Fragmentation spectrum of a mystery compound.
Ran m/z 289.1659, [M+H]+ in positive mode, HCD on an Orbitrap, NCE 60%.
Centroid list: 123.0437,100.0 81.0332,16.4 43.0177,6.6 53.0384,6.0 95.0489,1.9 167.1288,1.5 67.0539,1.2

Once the [M+H]+ adduct is accounted for, M = 289.1659 - 1.0073 = 288.1586 Da.
10 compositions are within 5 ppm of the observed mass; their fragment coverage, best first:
C15H20N4O2 0.0 ppm, 100%
C12H21FN4O3 -4.0 ppm, 100%
C10H21ClN8 +3.0 ppm, 81%
Coverage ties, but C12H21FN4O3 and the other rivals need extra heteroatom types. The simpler C15H20N4O2 is right (0.0 ppm; RDBE 8).
What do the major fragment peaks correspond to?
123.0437 C7H7O2+, loss of C8H14N4
81.0332 C5H5O+, loss of C10H16N4O
53.0384 C4H5+, loss of C11H16N4O2
Substructure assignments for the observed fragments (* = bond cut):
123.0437 *C(=O)c1cc(C)oc1C
Record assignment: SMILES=Cc1cc(C(=O)N2CCN(c3nccn3C)CC2)c(C)o1; formula=C15H20N4O2
